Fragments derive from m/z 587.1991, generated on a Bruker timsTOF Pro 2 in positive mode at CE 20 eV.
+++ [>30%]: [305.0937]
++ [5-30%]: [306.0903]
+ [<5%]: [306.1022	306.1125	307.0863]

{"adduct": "[2M+Na]+", "neutral_mass": "282.1038", "formula": "C13H18N2O3S", "rdbe": "6"}
